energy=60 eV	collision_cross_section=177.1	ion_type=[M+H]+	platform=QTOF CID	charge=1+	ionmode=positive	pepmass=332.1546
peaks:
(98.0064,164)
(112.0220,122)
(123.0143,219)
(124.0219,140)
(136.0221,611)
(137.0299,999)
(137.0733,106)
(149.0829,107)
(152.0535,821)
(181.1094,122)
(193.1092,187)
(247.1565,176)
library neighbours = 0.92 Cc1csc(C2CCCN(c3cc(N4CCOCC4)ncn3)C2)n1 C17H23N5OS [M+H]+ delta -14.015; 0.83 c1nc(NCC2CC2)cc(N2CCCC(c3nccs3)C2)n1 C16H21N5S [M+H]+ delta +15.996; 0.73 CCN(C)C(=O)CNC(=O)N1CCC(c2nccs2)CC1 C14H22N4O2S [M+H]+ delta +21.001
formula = C16H21N5OS
precursor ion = C16H22N5OS+
fragments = 152.0535 C8H10NS+; 137.0299 C7H7NS+; 136.0221 C7H6NS+
smiles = C1CC(c2nccs2)CN(c2cc(N3CCOCC3)ncn2)C1
